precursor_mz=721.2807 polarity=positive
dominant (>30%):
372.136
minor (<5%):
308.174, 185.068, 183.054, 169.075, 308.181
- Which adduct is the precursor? [2M+Na]+
- Exact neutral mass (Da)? 349.1460
- Candidate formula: C17H23N3O3S
- Name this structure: N-cyclopentyl-2-({8-methylimidazo[1,2-a]pyridin-2-yl}methanesulfonyl)propanamide
- Can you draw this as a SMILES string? C(c1cn2cccc(C)c2n1)S(=O)(=O)C(C)C(=O)NC1CCCC1
- Instrument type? Bruker timsTOF Pro 2
- Collision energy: 40 eV
- Collision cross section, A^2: 276.8
